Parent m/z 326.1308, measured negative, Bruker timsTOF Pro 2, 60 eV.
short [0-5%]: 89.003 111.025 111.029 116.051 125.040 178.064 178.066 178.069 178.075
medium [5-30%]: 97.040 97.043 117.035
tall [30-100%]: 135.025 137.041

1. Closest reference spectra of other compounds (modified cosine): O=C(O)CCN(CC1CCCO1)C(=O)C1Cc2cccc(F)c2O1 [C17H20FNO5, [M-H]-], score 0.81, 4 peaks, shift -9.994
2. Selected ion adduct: [M-H]-
3. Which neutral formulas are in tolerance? C18H18FN3O2 (-0.7 ppm), C10H23ClFN7S (-8.4 ppm), C14H24ClF2NO3 (-9.8 ppm); 41 CHNOPSFCl formulas within 10 ppm
4. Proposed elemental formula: C18H18FN3O2
5. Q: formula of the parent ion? C18H17FN3O2-
6. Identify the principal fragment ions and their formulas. 178.069 C10H9FNO-; 137.041 C8H6FO-; 135.025 C8H4FO-; 117.035 C8H5O-; 97.040 C4H5N2O-
7. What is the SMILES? C#CCCC1(CCC(=O)NC(C)c2cc3cc(F)ccc3o2)N=N1
8. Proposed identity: 3-[3-(but-3-yn-1-yl)-3H-diazirin-3-yl]-N-[1-(5-fluoro-1-benzofuran-2-yl)ethyl]propanamide
